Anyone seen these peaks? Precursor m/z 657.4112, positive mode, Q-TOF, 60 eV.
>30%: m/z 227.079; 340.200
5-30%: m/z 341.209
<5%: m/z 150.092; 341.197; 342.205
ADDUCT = [2M+Na]+
FORMULA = C18H27N3O2
SMILES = CNC(=O)c1cccc(CCNC(=O)N2CCC(C)CC2C)c1
NAME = 2,4-dimethyl-N-{2-[3-(methylcarbamoyl)phenyl]ethyl}piperidine-1-carboxamide
